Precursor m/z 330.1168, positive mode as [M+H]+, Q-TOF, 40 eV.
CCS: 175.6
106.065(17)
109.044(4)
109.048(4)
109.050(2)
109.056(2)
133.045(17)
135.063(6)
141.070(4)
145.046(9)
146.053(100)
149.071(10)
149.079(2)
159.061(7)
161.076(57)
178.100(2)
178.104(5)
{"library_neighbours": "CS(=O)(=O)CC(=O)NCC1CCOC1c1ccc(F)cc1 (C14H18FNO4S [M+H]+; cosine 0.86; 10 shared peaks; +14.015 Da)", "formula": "C15H20FNO4S", "name": "2-(ethanesulfonyl)-N-{[(2R,3S)-2-(4-fluorophenyl)oxolan-3-yl]methyl}acetamide", "smiles": "CCS(=O)(=O)CC(=O)NCC1CCOC1c1ccc(F)cc1"}
